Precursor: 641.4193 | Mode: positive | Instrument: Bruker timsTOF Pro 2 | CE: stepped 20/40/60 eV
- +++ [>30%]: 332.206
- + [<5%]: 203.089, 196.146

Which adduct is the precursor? [2M+Na]+. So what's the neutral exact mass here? 309.2165. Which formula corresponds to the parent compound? C15H27N5O2. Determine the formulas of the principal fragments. 332.206 C15H27N5NaO2+. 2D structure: CCC1(C)CN(C(=O)NCc2n[nH]c(C(C)(C)C)n2)CCO1.
